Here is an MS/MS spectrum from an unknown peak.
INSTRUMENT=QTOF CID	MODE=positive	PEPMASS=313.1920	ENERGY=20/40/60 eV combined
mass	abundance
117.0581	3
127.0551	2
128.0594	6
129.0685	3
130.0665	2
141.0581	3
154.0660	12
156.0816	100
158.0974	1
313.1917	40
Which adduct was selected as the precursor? [M+H]+
Molecular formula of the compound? C19H24N2O2
Which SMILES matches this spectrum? Cc1cc(CN2CCCC(CCC(=O)O)C2)cc2cccnc12
